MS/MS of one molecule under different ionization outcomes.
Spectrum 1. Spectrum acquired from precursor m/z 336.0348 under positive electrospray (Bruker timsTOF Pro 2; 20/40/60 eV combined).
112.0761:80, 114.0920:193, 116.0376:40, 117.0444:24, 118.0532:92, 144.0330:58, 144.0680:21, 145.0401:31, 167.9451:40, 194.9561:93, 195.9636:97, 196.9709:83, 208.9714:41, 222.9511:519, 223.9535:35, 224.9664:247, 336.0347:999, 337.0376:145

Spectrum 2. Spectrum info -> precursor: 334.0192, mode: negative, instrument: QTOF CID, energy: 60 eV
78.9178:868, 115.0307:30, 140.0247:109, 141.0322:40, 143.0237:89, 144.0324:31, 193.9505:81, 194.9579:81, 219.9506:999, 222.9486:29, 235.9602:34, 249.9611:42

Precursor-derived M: 335.0275 from 336.0348 as [M+H]+; 335.0265 from 334.0192 as [M-H]-.
Neutral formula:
C14H14BrN3O2
Major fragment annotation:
from the [M-H]- precursor, 219.9506 C8H3BrN3-; 194.9579 C7H4BrN2-; 193.9505 C7H3BrN2-; 140.0247 C8H2N3-; 78.9178 Br-
SMILES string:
C12(CC1)COCCN2C(=O)c1c[nH]c2ncc(Br)cc12
